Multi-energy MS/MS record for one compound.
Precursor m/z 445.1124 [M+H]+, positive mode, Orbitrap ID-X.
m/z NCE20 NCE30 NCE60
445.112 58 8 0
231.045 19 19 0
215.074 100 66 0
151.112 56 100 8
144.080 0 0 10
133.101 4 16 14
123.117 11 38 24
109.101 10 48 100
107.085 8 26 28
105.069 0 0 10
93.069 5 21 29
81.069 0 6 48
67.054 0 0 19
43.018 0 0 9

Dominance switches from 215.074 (C10H15O3S+) to 109.101 (C8H13+) across the collision energy range.
What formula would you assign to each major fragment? 231.045 C10H13Cl2N2+, 215.074 C10H15O3S+, 151.112 C10H15O+, 144.080 C10H10N+, 133.101 C10H13+, 123.117 C9H15+, 109.101 C8H13+, 107.085 C8H11+. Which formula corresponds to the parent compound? C20H26Cl2N2O3S. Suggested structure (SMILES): c1cc(Cl)cc(N2CCN(S(=O)(=O)CC34CCC(CC3=O)C4(C)C)CC2)c1Cl.
